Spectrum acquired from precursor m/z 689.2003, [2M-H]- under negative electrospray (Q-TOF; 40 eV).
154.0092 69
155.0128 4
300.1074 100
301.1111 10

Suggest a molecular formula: C18H19NO4S
Molecular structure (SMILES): Cc1cccc2c1CCCN2S(=O)(=O)c1ccc(CC(=O)O)cc1
